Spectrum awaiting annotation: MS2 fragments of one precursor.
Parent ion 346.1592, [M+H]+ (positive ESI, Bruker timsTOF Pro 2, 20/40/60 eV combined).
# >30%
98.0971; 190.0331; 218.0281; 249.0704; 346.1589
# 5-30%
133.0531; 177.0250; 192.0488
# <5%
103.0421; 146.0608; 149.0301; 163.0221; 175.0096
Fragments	249.0704 C12H13N2O2S+, 190.0331 C10H8NOS+, 98.0971 C6H12N+
Formula	C18H23N3O2S
Rdbe	9
Groups	amide; methoxy; secondary amine; benzene ring; piperidine; thiazole
Smiles	c1cc(-c2ncc(C(=O)N(C)C3CCNCC3C)s2)ccc1OC
